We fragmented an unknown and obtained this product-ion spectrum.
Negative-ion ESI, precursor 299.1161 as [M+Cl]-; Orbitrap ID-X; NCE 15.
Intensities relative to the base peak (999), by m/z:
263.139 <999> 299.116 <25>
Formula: C14H20N2O3
Groups: amide; benzene ring
Smiles: O=C(CCCCCCC(=O)Nc1ccccc1)NO
Name: Vorinostat
Reported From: Humicola fuscoatra
